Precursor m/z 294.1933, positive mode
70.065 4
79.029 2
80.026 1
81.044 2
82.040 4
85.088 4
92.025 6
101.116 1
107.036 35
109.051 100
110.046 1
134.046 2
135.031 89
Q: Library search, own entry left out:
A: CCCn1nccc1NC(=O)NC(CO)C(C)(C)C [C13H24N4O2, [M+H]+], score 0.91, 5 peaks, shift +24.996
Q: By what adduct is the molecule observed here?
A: [M+H]+
Q: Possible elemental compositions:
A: C11H24FN5O3 (-1.0 ppm), C14H23N5O2 (+2.9 ppm), C11H27N5O2S (-8.6 ppm); 9 CHNOPSFCl formulas within 10 ppm
Q: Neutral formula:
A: C14H23N5O2
Q: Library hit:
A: 1-[4-cyano-1-(propan-2-yl)-1H-pyrazol-3-yl]-3-[(2S)-1-hydroxy-3,3-dimethylbutan-2-yl]urea
Q: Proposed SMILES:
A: C(O)C(NC(=O)Nc1nn(C(C)C)cc1C#N)C(C)(C)C
Q: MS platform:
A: Bruker timsTOF Pro 2
Q: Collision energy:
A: 60 eV
Q: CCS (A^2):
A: 174.7
